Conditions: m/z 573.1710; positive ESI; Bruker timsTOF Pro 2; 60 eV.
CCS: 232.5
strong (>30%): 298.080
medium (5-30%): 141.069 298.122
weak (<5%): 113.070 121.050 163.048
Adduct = [2M+Na]+
Formula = C13H13N3O4
Fragments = 298.080 C13H13N3NaO4+, 163.048 C6H8N2NaO2+
Groups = amide, lactam, furan
Smiles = o1nc(C(=O)NC2CCCNC2=O)cc1-c1ccco1
